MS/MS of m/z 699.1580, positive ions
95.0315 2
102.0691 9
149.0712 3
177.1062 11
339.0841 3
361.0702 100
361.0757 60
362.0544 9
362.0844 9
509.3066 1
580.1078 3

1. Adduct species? [2M+Na]+
2. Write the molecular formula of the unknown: C17H14N4O2S
3. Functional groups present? amide; benzene ring; furan; pyrazole; thiazole
4. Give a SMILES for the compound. Cc1ccc(-c2nc(C)c(C(=O)Nc3ccc4c[nH]nc4c3)s2)o1
5. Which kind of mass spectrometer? Bruker timsTOF Pro 2
6. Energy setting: stepped 20/40/60 eV
7. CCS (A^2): 271.6
